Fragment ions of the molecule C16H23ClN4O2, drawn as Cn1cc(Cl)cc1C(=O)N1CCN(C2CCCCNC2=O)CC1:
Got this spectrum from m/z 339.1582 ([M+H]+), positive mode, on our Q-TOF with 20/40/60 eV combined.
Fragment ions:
m/z|RelativeIntensity [%]|annotation
142.0059|100|C6H5ClNO+
339.1591|70|C16H24ClN4O2+
84.0811|62|C5H10N+
224.1397|22|C11H18N3O2+
114.0108|17|C5H5ClN+
78.0341|11|C5H4N+
86.9999|10|
180.1498|6|C10H18N3+
196.1451|4|C10H18N3O+
185.0473|3|C8H10ClN2O+
169.1577|3|
86.0965|2|C5H12N+
